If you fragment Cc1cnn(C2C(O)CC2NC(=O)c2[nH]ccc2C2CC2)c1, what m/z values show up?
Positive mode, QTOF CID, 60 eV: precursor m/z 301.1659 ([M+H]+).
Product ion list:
106.066 = 100 / 83.061 = 97 / 79.055 = 82 / 77.040 = 62 / 69.035 = 15 / 125.071 = 15 / 68.051 = 14 / 80.051 = 10 / 95.061 = 9 / 96.069 = 5 / 78.035 = 5 / 133.077 = 4 / 105.057 = 4 / 118.054 = 3 / 91.041 = 3 / 104.050 = 3 / 86.062 = 2
